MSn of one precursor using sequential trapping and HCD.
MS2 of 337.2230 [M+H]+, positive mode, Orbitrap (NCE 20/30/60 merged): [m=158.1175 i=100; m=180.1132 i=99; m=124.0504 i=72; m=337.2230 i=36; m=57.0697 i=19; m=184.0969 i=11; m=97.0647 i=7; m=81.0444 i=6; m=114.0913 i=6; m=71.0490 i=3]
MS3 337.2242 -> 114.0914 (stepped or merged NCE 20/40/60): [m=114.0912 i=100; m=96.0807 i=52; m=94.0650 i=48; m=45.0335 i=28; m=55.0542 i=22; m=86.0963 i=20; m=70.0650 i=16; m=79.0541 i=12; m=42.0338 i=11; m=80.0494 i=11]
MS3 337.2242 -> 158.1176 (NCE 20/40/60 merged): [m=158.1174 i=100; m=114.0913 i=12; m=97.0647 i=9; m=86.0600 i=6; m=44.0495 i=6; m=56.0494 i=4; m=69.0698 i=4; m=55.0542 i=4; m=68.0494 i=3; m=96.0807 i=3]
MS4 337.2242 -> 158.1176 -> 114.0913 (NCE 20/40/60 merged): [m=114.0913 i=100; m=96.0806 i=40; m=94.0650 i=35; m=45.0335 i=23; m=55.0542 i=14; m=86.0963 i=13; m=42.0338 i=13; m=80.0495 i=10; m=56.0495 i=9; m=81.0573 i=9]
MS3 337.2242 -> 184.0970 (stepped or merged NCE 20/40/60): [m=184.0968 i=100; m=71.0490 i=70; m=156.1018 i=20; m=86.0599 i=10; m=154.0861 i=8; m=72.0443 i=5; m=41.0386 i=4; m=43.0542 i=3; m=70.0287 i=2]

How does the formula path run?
C17H29N4O3+ -(C11H17N3O2)-> C6H12NO+
C17H29N4O3+ -(C9H13N3O)-> C8H16NO2+ -(C2H4O)-> C6H12NO+
C17H29N4O3+ -(C8H15N3)-> C9H14NO3+
formula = C17H28N4O3
smiles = CCCCn1ncc(NC(=O)N2CCOCC2C2CCCO2)c1C
